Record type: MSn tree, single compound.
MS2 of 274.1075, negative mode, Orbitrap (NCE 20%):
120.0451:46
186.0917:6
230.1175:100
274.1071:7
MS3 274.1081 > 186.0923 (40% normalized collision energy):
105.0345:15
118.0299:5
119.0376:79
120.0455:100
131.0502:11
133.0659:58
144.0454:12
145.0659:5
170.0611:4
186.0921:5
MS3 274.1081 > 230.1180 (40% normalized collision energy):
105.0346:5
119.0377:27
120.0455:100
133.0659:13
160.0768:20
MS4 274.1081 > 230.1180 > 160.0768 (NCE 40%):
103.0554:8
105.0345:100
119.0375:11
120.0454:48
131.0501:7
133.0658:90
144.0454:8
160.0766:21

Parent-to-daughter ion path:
C15H16NO4- -(C3H4O3)-> C12H12NO-
C15H16NO4- -(CO2)-> C14H16NO2- -(C4H6O)-> C10H10NO-
{"adduct": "[M-H]-", "formula": "C15H17NO4", "smiles": "CC(O)C=CC1OC(=O)CC1Nc1ccc(C=O)cc1", "name": "Obscurolide A2"}
